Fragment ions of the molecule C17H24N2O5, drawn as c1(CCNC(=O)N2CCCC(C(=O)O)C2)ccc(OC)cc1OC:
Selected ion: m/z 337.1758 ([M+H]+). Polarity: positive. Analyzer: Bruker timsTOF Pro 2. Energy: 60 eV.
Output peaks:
above 30% of base peak: m/z 84.0817 [C5H10N+] / 105.0704 [C8H9+]
5-30%: m/z 103.0547 [C8H7+] / 165.0918 [C10H13O2+] / 77.0395 [C6H5+] / 79.0552 [C6H7+] / 150.0682 [C9H10O2+] / 135.0811 [C9H11O+] / 91.0549 [C7H7+] / 120.0577 [C8H8O+] / 112.0766 [C6H10NO+]
below 5%: m/z 118.0421 [C8H6O+]
CCS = 170.3
